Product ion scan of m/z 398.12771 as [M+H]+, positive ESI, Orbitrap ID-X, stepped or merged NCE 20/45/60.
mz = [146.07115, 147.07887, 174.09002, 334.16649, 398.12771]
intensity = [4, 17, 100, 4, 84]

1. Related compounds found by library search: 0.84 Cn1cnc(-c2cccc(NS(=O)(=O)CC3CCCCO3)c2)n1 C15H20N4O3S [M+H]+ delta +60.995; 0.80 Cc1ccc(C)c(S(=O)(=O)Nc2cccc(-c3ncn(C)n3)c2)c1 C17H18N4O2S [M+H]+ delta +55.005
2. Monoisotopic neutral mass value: 397.1209
3. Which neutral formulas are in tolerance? C17H21F2N5S2 (-0.5 ppm), C19H19N5O3S (-1.1 ppm), C12H22ClFN7O3P (+2.5 ppm); 73 CHNOPSFCl formulas within 5 ppm
4. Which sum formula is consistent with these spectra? C19H19N5O3S
5. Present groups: lactam, aniline nitrogen, sulfonamide, benzene ring
6. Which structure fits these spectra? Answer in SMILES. c1(N2CCCC2=O)ccc(S(=O)(=O)Nc2ccc(-c3nncn3C)cc2)cc1
